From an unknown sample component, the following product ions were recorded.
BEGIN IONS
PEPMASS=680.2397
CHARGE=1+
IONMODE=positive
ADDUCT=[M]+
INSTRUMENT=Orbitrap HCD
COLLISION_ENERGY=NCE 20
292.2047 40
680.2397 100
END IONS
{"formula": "C44H32N4O4", "name": "Temoporfin", "smiles": "c1(-c2c3nc(c(-c4cccc(O)c4)c4ccc([nH]4)c(-c4cccc(O)c4)c4nc(c(-c5cccc(O)c5)c5ccc2[nH]5)CC4)C=C3)cccc(O)c1"}
